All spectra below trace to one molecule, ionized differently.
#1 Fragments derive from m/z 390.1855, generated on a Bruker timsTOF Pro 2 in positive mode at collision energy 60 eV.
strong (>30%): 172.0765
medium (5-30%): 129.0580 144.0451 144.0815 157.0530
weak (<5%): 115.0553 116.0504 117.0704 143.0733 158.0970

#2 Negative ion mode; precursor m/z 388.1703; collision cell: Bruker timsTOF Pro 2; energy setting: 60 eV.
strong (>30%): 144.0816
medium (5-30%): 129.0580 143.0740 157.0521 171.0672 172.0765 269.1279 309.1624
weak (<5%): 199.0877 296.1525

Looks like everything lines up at 389.1782 from 390.1855 as [M+H]+; 389.1776 from 388.1703 as [M-H]- neutral.
What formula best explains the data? C20H27N3O3S
Dominant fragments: from the [M-H]- precursor, 309.1624 C19H21N2O2-, 172.0765 C11H10NO-, 144.0816 C10H10N-, 143.0740 C10H9N-, 129.0580 C9H7N-
Inferred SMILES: CCc1cccc2c(C(=O)N3CCOC4(CCS(=O)(=NC)CC4)C3)c[nH]c12
